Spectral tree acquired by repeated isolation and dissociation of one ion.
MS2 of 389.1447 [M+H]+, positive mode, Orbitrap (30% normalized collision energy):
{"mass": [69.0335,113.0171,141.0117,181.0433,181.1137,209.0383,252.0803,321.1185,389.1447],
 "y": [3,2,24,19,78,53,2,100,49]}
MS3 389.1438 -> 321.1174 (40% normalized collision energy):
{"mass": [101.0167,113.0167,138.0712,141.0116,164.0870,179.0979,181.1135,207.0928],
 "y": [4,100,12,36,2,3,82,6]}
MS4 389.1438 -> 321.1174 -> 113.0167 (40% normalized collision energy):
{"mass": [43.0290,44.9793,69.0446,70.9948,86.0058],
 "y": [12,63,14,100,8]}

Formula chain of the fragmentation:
C19H22FN4O2S+ -(C4H4O)-> C15H18FN4OS+ -(C11H13FN2O)-> C4H5N2S+
What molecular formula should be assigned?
C19H21FN4O2S
Candidate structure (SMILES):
O=C(Nc1nc(CC(=O)N2CCN(c3ccc(F)cc3)CC2)cs1)C1CC1
